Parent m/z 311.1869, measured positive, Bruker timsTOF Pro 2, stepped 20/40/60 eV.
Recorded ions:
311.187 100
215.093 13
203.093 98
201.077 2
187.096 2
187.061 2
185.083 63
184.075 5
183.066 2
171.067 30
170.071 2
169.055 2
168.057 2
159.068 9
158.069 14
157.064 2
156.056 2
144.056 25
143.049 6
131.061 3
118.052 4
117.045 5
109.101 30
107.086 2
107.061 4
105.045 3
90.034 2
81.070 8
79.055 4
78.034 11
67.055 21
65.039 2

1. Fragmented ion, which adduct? [M+H]+
2. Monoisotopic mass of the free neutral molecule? 310.1794
3. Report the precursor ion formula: C18H23N4O+
4. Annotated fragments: 215.093 C11H11N4O+; 203.093 C10H11N4O+; 185.083 C10H9N4+; 171.067 C9H7N4+; 144.056 C8H6N3+; 109.101 C8H13+; 78.034 C5H4N+; 67.055 C5H7+
5. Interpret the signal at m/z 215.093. C11H11N4O+
6. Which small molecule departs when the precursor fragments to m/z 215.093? C7H12
7. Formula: C18H22N4O
8. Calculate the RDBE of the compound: 10
9. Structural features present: aniline nitrogen, nitrile, pyridine, morpholine, imidazole
10. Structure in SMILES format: N#Cc1c(N2CCOC3(CCCCCC3)C2)nc2ccccn12
